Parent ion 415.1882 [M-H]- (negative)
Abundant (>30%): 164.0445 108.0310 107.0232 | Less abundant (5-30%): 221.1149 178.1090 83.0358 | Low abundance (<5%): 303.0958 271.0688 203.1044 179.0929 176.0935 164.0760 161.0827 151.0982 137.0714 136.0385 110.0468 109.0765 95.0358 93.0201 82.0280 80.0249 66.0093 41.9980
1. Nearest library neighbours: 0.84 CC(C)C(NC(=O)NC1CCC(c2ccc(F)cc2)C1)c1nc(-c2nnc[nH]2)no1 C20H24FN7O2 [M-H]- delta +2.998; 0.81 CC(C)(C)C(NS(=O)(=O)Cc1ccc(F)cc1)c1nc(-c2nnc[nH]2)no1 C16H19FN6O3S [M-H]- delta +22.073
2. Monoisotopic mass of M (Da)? 416.1961
3. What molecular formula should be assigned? C23H24N6O2
4. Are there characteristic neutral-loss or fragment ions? 41.9980 = cyanate
5. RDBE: 15
6. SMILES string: n1c(-c2ncn[nH]2)noc1C(CC(C)C)NC(=O)Cc1ccc(-c2ccccc2)cc1
7. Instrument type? Orbitrap ID-X
8. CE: 60% (normalized)
